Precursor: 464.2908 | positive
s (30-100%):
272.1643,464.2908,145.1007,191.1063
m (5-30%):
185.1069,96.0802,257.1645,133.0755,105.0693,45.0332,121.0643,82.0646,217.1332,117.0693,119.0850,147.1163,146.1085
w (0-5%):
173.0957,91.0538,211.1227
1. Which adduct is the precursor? [M+H]+
2. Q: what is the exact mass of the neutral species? 463.2835
3. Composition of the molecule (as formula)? C28H37N3O3
4. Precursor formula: C28H38N3O3+
5. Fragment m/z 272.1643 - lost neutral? C11H16N2O
6. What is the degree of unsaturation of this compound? 12
7. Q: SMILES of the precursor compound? CCOCCn1c(C2CCN(CCc3ccc(C(C)(C)C(=O)O)cc3)CC2)nc2ccccc21
8. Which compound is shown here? Bilastine
9. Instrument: Orbitrap ID-X
10. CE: merged NCE 15/20/60
